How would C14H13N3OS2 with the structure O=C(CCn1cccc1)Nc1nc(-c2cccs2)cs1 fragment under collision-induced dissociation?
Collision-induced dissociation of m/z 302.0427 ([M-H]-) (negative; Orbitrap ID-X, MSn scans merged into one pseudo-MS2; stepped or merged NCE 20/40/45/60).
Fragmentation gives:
  41.014 4%
  57.975 4%
  66.035 34% [C4H4N-]
  70.983 5%
  71.991 7%
  95.025 11%
  126.002 4% [C5H4NOS-]
  138.968 2%
  162.067 37%
  179.982 15% [C7H4N2S2-]
  180.990 25% [C7H5N2S2-]
  235.000 13% [C10H7N2OS2-]
  302.042 100% [C14H12N3OS2-]
